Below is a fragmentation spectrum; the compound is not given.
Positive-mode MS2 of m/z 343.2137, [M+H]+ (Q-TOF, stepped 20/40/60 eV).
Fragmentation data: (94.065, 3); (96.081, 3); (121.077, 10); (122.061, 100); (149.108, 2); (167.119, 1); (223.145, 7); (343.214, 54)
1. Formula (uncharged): C19H26N4O2
2. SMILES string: CCN(C(=O)c1ccn(C)c1C)C1CN(C(=O)c2ccn(C)c2C)C1
